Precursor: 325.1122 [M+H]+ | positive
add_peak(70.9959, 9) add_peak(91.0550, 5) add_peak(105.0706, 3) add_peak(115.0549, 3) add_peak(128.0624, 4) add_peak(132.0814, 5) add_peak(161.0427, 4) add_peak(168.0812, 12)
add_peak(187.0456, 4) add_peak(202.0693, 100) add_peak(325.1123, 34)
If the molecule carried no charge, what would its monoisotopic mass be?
324.1045
Formula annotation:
C17H16N4OS
Connectivity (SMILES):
O=C(NCc1csc(CCc2ccccc2)n1)c1cnccn1
Instrument:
Bruker timsTOF Pro 2
CE:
20/40/60 eV combined
Collision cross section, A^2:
171.4
